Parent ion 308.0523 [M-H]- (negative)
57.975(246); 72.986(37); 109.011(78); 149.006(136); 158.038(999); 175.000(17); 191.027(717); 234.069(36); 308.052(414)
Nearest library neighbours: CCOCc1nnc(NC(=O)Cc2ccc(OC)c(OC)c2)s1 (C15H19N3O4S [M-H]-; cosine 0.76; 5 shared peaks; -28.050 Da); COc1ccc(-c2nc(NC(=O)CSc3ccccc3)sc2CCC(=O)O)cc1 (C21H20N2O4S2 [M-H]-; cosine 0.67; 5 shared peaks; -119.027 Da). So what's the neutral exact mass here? 309.0606. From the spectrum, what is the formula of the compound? C13H15N3O2S2. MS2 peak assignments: 158.038 C5H8N3OS-; 149.006 C8H5OS-; 109.011 C6H5S-; 57.975 CNS-. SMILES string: C(Sc1ccccc1)C(=O)Nc1nnc(COCC)s1. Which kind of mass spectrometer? Orbitrap ID-X. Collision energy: NCE 30.
